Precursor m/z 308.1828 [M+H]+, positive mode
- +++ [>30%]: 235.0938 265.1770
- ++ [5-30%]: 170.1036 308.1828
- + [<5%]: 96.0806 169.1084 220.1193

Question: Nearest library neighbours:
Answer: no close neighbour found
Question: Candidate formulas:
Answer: C13H21N7O2 (-0.5 ppm), C13H29N3OS2 (+1.0 ppm), C8H21F4N7O (+3.8 ppm), C12H25N3O6 (+3.9 ppm), C18H26FNS (-4.8 ppm); 8 CHNOPSFCl formulas within 5 ppm
Question: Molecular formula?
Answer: C13H21N7O2
Question: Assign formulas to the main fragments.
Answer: 265.1770 C12H21N6O+, 235.0938 C9H11N6O2+, 170.1036 C6H12N5O+
Question: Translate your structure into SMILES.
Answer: C(#N)N(CC(=O)N(CC)CC)c1nc(OC)nc(N(C)C)n1
Question: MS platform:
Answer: Orbitrap ID-X
Question: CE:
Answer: NCE 15%
